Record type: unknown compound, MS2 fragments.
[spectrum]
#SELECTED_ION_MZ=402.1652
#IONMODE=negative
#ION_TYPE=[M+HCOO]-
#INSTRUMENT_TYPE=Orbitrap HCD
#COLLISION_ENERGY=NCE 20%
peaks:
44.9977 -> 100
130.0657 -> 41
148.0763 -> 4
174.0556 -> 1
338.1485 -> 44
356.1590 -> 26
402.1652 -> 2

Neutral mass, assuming [M+HCOO]-: 402.1652 - 44.9982 = 357.1670 Da.
Only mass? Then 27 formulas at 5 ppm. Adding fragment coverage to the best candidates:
C12H20FN9O3 -0.9 ppm, 100%
C20H24FN3S -1.4 ppm, 100%
C17H22F3N3O2 +1.6 ppm, 100%
C15H19N9O2 +2.3 ppm, 100%
C13H24N7O3P -2.3 ppm, 100%
Fragments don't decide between C17H22F3N3O2 and C15H19N9O2 here. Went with C17H22F3N3O2 (+1.6 ppm, RDBE 7).
Interpretation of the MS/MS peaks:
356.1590 C17H21F3N3O2-, loss of formic acid from the adduct (CH2O2)
338.1485 C17H19F3N3O-, loss of CH4O3
148.0763 C9H10NO-, loss of C9H13F3N2O3
130.0657 C9H8N-, loss of C9H15F3N2O4
Candidate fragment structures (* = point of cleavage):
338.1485 *C1Cc2ccccc2C1NC(=O)NCC1CCN(CC(F)(F)F)C1
148.0763 *NC1c2ccccc2CC1O
130.0657 *NC1c2ccccc2CC1*
Taken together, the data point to O=C(NCC1CCN(CC(F)(F)F)C1)NC1c2ccccc2CC1O (C17H22F3N3O2).
